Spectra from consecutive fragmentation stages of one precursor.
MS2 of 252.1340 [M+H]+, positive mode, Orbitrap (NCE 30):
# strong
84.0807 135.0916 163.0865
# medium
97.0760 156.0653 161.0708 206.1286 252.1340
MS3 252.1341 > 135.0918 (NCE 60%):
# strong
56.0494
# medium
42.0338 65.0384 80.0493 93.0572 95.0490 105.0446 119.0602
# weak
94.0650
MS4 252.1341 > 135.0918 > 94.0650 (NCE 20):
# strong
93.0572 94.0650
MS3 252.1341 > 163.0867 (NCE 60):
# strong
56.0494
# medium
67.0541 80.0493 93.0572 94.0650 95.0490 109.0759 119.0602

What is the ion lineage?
C12H18N3O3+ -(C4H7NO3)-> C8H11N2+ -(C2H3N)-> C6H8N+
C12H18N3O3+ -(C3H7NO2)-> C9H11N2O+
{"formula": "C12H17N3O3", "smiles": "CCN1C(=O)CC(C(=O)O)C1c1cnn(C)c1C"}
